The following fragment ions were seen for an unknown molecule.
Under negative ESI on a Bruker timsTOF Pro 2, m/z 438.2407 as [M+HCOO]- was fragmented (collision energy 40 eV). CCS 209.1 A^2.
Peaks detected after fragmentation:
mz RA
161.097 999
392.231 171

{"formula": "C24H31N3O2", "smiles": "CC(c1ccncc1)N1CCC(NC(=O)C2(c3ccccc3)CCOCC2)CC1"}
